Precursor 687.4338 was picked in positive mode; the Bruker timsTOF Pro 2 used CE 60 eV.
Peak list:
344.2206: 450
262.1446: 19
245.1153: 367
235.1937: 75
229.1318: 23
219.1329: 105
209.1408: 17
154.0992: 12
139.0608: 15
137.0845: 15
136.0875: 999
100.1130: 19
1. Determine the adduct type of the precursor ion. [2M+H]+
2. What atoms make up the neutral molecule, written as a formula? C17H25N7O
3. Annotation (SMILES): CCCC1CC1NC(=O)Nc1cnn(Cc2nnc3n2CCCC3)c1
